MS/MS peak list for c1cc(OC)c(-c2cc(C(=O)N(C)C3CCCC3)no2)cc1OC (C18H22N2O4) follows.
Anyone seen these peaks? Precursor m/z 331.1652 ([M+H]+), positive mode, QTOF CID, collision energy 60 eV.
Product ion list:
77.039 999 C6H5+
79.054 382 C6H7+
89.039 509 C7H5+
91.055 951 C7H7+
107.049 373 C7H7O+
108.057 870 C7H8O+
116.050 702
121.065 583 C8H9O+
122.037 675 C7H6O2+
133.053 402
136.052 603 C8H8O2+
146.060 517 C9H8NO+
150.031 367
165.055 539
215.045 383 C11H7N2O3+
CCS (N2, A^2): 181.1
